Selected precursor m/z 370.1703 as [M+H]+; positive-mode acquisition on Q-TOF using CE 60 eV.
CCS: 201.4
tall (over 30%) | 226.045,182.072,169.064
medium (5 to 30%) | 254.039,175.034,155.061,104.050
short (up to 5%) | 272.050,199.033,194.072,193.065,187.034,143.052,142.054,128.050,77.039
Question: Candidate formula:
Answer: C19H23N5OS
Question: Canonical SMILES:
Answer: CCC(N)(CC)CNC(=O)c1csc(-c2cnn(-c3ccccc3)c2)n1
